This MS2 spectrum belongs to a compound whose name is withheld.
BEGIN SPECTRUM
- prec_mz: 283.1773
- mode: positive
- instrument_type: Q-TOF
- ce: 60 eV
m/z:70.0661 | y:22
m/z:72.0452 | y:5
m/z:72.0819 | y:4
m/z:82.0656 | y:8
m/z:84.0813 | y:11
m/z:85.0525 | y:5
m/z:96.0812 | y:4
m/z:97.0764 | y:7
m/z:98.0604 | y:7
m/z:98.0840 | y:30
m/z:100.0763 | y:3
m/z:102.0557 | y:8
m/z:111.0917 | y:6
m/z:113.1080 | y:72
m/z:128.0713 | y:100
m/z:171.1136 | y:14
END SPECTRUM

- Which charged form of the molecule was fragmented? [M+H]+
- Neutral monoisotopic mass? 282.1692
- What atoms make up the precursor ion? C13H23N4O3+
- Product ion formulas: 128.0713 C6H10NO2+; 113.1080 C6H13N2+; 98.0840 C5H10N2+
- How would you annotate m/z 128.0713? C6H10NO2+
- What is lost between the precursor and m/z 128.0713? C7H13N3O
- From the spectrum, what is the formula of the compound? C13H22N4O3
- How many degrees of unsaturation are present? 5
- Structural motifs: amide, alcohol, tertiary amine, nitrile, piperazine
- Structural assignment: N(C)(CCC#N)C(=O)C(C)N1CCN(C(=O)CO)CC1
